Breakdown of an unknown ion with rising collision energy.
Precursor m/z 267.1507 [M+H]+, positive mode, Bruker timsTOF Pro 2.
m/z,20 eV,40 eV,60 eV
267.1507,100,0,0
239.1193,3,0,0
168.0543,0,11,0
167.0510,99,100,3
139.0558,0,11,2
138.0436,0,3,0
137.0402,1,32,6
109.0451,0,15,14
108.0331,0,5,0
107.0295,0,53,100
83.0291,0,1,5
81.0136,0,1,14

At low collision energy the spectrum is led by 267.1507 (C14H20FN2O2+); at high energy, 107.0295 (C7H4F+) takes over.
Key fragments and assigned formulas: 167.0510 C9H8FO2+, 139.0558 C8H8FO+, 137.0402 C8H6FO+, 109.0451 C7H6F+, 107.0295 C7H4F+. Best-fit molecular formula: C14H19FN2O2. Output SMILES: COCc1cc(C(=O)N(C)C2CCNC2)ccc1F.
